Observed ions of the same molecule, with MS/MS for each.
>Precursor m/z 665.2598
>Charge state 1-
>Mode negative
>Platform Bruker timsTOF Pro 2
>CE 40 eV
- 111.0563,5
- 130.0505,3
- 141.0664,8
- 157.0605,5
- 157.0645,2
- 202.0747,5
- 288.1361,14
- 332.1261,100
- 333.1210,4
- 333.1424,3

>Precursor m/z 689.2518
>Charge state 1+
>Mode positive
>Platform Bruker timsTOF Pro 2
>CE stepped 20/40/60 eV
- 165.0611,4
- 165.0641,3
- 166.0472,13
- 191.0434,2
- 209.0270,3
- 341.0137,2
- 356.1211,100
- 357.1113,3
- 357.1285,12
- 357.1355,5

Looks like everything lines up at 333.1335 from 665.2598 as [2M-H]-; 333.1313 from 689.2518 as [2M+Na]+ neutral.
formula	C16H19N3O5
fragments	from the [2M-H]- precursor, 332.1261 C16H18N3O5-; 288.1361 C15H18N3O3-
smiles	COc1cc(-c2noc(CN3CCOCC3C(=O)O)n2)ccc1C
